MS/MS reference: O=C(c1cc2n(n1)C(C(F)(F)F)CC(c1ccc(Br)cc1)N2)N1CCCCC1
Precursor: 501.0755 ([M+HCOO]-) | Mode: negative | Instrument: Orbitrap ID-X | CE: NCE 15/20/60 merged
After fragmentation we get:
44.9976:20 78.9182:40 229.1089:3 359.0512:100 415.0579:7 435.0641:3 455.0698:72
